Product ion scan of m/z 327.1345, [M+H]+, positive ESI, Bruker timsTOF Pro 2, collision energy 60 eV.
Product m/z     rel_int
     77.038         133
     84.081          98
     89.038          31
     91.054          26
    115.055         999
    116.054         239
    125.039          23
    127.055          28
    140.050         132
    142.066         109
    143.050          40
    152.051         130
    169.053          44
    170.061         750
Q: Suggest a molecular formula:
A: C18H18N2O4
Q: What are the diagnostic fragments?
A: 84.081 = tetrahydropyridinium (piperidine type); 77.038 = phenyl
Q: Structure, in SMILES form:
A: O=C(O)C1CCCCN1C(=O)c1cc(Oc2ccccc2)ccn1
